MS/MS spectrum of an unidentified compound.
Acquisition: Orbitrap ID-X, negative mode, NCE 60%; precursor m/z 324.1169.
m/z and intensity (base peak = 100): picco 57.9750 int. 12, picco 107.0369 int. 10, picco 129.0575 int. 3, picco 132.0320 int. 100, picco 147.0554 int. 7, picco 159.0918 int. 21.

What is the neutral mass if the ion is [M-H]-? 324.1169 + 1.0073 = 325.1242 Da.
Neutral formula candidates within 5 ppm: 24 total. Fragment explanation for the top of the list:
C8H17F2N9OS -0.9 ppm, 100%
C15H17F2N3O3 +1.2 ppm, 92%
C10H15N9O4 -1.6 ppm, 92%
C18H19N3OS -2.2 ppm, 100%
Parsimony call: C18H19N3OS (-2.2 ppm, RDBE 11) beats C8H17F2N9OS, which covers the fragments equally but needs more heteroatom kinds.
Interpretation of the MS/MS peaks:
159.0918 C10H11N2-, loss of C8H7NOS
107.0369 C6H5NO-, loss of C12H13N2S
57.9750 CNS-, loss of C17H18N2O
Candidate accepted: COc1ccc(NC(=S)NCCc2c[nH]c3ccccc23)cc1, C18H19N3OS.
